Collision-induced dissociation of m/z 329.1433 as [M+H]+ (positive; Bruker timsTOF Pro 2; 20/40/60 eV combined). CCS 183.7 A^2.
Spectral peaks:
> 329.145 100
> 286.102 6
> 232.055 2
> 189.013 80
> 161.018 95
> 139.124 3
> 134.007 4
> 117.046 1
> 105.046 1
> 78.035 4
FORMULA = C17H20N4OS
NAME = 2-(5-{octahydro-1H-pyrido[1,2-a]pyrazine-2-carbonyl}-1,3-thiazol-2-yl)pyridine
SMILES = s1c(C(=O)N2CCN3CCCCC3C2)cnc1-c1ccccn1
